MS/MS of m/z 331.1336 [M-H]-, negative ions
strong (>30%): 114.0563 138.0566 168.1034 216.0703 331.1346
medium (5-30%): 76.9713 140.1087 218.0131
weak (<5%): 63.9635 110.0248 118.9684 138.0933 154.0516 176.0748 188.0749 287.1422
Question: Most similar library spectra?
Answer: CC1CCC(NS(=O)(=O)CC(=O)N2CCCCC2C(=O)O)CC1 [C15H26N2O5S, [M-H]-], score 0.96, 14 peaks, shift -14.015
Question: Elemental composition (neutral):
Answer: C14H24N2O5S
Question: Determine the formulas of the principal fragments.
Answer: 218.0131 C7H8NO5S-, 216.0703 C9H14NO3S-, 138.0566 C7H8NO2-, 114.0563 C5H8NO2-, 76.9713 CHO2S-
Question: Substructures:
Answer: carboxylic acid; amide; sulfonamide; pyrrolidine
Question: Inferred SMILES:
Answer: CC1CCC(NS(=O)(=O)CC(=O)N2CCCC2C(=O)O)CC1
Question: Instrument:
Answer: Bruker timsTOF Pro 2
Question: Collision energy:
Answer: 20/40/60 eV combined
Question: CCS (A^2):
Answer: 175.7
